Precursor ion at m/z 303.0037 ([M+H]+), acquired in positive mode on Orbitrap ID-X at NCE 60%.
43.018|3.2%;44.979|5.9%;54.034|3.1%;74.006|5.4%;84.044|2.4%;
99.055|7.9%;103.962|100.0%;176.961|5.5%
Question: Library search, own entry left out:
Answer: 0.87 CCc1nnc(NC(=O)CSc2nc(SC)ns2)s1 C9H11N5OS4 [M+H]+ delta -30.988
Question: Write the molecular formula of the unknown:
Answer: C9H10N4O2S3
Question: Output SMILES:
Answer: CSc1nsc(SCC(=O)Nc2cc(C)on2)n1
Question: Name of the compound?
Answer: Acetamide, N-(5-methyl-3-isoxazolyl)-2-[[3-(methylthio)-1,2,4-thiadiazol-5-yl]thio]-
